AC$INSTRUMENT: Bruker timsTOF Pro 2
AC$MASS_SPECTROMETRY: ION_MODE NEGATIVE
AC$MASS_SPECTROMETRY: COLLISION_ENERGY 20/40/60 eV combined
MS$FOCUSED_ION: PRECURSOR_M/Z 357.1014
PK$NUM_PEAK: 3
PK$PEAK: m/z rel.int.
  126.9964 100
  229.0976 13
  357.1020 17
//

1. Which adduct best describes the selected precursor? [M-H]-
2. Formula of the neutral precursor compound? C19H19ClN2O3
3. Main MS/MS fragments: 229.0976 C13H13N2O2-; 126.9964 C6H4ClO-
4. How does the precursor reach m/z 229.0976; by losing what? C6H5ClO
5. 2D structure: O=C(c1cc2c([nH]c1=O)CCCC2)N1CC(Oc2ccccc2Cl)C1
